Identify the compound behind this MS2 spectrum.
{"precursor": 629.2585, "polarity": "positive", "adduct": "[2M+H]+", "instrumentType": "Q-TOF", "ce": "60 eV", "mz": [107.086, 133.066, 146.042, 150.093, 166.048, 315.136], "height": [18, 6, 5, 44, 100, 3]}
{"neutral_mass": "314.1242", "precursor_ion": "C30H35F6N4O4+", "fragments": "166.048 C6H7F3NO+", "formula": "C15H17F3N2O2", "rdbe": "7", "groups": "amide, lactam, benzene ring, trifluoromethyl", "smiles": "Cc1cccc(C(=O)NC2CC(=O)N(CC(F)(F)F)C2)c1C", "name": "2,3-dimethyl-N-[5-oxo-1-(2,2,2-trifluoroethyl)pyrrolidin-3-yl]benzamide"}
